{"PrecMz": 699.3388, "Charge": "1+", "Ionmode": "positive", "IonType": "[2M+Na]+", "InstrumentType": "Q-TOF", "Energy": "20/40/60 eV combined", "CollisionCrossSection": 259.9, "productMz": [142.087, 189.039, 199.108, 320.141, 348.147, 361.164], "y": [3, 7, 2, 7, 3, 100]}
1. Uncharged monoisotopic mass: 338.1743
2. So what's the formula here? C19H22N4O2
3. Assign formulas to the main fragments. 361.164 C19H22N4NaO2+, 189.039 C6H6N4NaO2+
4. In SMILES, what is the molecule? CC(C)c1ccc2c(c1)C(NC(=O)c1nccnc1C(N)=O)CCC2
5. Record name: N2-[(1R)-7-(propan-2-yl)-1,2,3,4-tetrahydronaphthalen-1-yl]pyrazine-2,3-dicarboxamide
